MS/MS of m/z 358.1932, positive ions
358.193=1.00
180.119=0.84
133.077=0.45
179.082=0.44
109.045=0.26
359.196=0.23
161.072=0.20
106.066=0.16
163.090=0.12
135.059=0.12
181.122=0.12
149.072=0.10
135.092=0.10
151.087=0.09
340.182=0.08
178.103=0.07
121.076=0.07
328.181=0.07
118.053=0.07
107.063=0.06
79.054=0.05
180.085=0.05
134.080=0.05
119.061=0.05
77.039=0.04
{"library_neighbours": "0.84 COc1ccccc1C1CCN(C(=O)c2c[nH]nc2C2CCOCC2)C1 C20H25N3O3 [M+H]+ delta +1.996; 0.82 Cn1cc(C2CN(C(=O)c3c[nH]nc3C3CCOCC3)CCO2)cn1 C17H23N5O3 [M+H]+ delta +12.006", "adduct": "[M+H]+", "formula": "C20H24FN3O2", "fragments": "180.119 C11H15FN+; 179.082 C9H11N2O2+; 109.045 C7H6F+", "smiles": "O=C(c1c[nH]nc1C1CCOCC1)N1CCC(Cc2ccc(F)cc2)C1", "name": "4-{3-[(4-fluorophenyl)methyl]pyrrolidine-1-carbonyl}-3-(oxan-4-yl)-1H-pyrazole", "instrument": "Bruker timsTOF Pro 2", "collision_energy": "stepped 20/40/60 eV", "ccs": "184.1"}
